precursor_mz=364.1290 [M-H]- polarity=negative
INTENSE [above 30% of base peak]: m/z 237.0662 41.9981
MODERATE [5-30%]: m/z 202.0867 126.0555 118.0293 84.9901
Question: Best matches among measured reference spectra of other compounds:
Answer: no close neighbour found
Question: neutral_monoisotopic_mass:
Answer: 365.1376
Question: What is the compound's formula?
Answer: C20H19N3O4
Question: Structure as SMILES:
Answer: O=C(NC(CO)C1CC1)c1ccc2c(=O)n(-c3ccccc3)c(=O)[nH]c2c1
Question: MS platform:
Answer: Orbitrap ID-X
Question: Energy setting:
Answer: NCE 60%
